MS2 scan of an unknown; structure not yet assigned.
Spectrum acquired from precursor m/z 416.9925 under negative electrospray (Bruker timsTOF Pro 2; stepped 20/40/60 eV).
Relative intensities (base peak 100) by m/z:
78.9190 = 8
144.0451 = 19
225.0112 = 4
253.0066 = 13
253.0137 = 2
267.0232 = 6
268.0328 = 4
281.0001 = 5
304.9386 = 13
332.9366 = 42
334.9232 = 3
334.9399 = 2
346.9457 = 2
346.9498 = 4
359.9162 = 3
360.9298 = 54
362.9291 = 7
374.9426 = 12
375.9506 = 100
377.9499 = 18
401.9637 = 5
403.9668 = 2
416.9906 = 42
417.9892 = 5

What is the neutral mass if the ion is [M-H]-? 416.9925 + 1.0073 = 417.9998 Da.
Elemental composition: C18H15BrN2O3S, +2.6 ppm, RDBE 12.
Peak-by-peak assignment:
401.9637 C17H11BrN2O3S-, loss of a methyl radical (CH3)
375.9506 C15H9BrN2O3S-, loss of C3H5
360.9298 C14H6BrN2O3S-, loss of C4H8
267.0232 C14H7N2O2S-, loss of C4H7BrO
78.9190 Br-, loss of C18H14N2O3S; bromide
Match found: C18H15BrN2O3S / C=CCOc1ccc(C=Cc2nc3sc(Br)cc3c(=O)[nH]2)cc1OC
